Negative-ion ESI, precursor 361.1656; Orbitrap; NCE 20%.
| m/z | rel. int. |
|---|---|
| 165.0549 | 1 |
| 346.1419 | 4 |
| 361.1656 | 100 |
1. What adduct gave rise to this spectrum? [M-H]-
2. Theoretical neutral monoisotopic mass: 362.1729
3. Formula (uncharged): C20H26O6
4. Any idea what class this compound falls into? Lignans, neolignans and related compounds / Dibenzylbutane lignans
5. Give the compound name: Secoisolariciresinol
6. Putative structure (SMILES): COc1cc(CC(CO)C(CO)Cc2ccc(O)c(OC)c2)ccc1O
